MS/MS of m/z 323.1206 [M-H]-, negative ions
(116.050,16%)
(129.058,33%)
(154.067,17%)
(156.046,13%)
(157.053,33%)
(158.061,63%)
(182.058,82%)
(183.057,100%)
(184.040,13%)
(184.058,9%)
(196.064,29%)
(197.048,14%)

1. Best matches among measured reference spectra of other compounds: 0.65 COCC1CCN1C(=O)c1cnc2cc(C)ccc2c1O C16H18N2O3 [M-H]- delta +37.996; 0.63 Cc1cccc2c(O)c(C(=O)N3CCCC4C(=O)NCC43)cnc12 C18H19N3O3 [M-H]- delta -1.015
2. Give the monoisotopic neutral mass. 324.1285
3. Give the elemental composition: C16H18F2N2O3
4. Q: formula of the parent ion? C16H17F2N2O3-
5. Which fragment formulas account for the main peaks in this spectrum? 183.057 C11H7N2O-, 158.061 C10H8NO-, 157.053 C10H7NO-
6. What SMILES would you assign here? COCCN(CC(F)F)C(=O)c1cnc2c(C)cccc2c1O
7. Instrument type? Bruker timsTOF Pro 2
8. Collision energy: 60 eV
9. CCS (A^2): 182.9
